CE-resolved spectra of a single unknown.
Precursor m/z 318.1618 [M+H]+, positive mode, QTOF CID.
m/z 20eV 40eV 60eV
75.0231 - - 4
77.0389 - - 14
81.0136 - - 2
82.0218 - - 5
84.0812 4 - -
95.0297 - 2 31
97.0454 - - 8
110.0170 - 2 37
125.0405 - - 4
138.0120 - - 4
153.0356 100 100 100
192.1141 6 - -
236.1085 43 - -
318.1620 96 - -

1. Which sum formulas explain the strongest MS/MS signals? 236.1085 C13H15FNO2+, 153.0356 C8H6FO2+, 95.0297 C6H4F+, 77.0389 C6H5+
2. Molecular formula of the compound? C17H20FN3O2
3. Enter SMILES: COc1ccc(C(=O)N2CCCC(n3cc(C)cn3)C2)c(F)c1
